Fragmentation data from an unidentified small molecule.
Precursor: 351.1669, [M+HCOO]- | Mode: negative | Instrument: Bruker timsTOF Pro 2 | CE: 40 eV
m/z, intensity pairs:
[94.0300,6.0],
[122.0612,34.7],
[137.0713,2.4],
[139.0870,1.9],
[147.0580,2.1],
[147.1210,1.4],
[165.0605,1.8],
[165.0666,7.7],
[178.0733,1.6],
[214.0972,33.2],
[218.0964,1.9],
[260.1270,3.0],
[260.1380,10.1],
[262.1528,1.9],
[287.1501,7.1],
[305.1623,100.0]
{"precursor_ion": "C16H23N4O5-", "neutral_losses": "CH2O2 (formic acid from the adduct) to 305.1623", "formula": "C15H22N4O3", "rdbe": "7", "groups": "amide; tertiary amine; pyridine; piperidine", "smiles": "C1CN(CC(N)=O)CCC1NC(=O)c1ccc(OCC)nc1"}
